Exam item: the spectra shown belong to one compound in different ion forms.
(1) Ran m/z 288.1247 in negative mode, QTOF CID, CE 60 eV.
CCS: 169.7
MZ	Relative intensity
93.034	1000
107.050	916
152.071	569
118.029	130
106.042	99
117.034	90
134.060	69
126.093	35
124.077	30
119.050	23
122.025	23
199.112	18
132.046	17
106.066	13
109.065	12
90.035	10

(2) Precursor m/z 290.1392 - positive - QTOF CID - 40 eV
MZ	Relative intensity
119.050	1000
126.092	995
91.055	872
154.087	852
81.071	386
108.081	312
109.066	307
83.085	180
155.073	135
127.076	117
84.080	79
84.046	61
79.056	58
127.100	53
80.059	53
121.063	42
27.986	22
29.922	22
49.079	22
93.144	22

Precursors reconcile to 289.1320 from 288.1247 as [M-H]-, 289.1319 from 290.1392 as [M+H]+.
Formula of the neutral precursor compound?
C16H19NO4
Peak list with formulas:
from the [M+H]+ precursor, 154.087 C8H12NO2+, 126.092 C7H12NO+, 119.050 C8H7O+, 91.055 C7H7+, 81.071 C6H9+
Tentative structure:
O=C(O)C1CCCCC1C(=O)NC1COc2ccccc21
Library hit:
2-[(2,3-dihydro-1-benzofuran-3-yl)carbamoyl]cyclohexane-1-carboxylic acid
